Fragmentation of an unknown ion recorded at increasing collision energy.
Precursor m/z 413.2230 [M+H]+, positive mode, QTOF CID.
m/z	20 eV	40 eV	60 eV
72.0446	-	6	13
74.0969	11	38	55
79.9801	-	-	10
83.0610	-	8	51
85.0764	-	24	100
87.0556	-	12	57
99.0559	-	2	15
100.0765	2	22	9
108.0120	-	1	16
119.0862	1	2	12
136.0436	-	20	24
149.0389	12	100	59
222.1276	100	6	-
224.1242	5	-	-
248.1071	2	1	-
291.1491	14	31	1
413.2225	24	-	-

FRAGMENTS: 136.0436 C4H10NO2S+, 119.0862 C9H11+, 108.0120 C2H6NO2S+, 100.0765 C5H10NO+, 99.0559 C4H7N2O+, 87.0556 C3H7N2O+, 85.0764 C4H9N2+, 83.0610 C4H7N2+
FORMULA: C19H32N4O4S
SMILES: CCN(CC)S(=O)(=O)N1CCN(C(=O)NCCOc2ccc(C)cc2C)CC1
